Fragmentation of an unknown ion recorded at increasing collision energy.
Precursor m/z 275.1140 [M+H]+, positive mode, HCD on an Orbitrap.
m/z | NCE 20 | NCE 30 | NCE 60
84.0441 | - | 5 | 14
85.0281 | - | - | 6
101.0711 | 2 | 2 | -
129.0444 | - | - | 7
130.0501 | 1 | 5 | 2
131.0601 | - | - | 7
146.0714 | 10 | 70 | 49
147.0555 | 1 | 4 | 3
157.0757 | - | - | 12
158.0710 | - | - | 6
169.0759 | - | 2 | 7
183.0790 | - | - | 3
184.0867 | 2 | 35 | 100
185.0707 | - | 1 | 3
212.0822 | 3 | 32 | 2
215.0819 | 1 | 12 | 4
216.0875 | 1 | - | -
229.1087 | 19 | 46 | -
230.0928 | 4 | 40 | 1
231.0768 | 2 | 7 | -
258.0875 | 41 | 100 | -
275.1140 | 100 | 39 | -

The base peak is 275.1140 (C13H15N4O3+) when the collision energy is low and 184.0867 (C11H10N3+) when it is high.
Fragments: 258.0875 C13H12N3O3+; 230.0928 C12H12N3O2+; 229.1087 C12H13N4O+; 215.0819 C12H11N2O2+; 212.0822 C12H10N3O+; 184.0867 C11H10N3+; 157.0757 C10H9N2+; 146.0714 C8H8N3+
Formula: C13H14N4O3
Smiles: NC(=O)CCC(Nc1ncnc2ccccc12)C(=O)O
